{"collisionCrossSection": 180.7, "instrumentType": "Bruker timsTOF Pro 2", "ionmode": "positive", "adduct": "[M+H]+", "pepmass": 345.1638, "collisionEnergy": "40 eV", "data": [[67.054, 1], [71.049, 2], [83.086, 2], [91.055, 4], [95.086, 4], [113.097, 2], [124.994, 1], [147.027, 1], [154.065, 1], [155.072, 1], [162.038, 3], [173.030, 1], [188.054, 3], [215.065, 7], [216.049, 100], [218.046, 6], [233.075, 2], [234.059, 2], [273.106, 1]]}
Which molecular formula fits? C19H24N2O2S. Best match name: N-[1-(oxolan-3-yl)propyl]-2-(2-phenylethyl)-1,3-thiazole-4-carboxamide. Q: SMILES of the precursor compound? CCC(NC(=O)c1csc(CCc2ccccc2)n1)C1CCOC1.
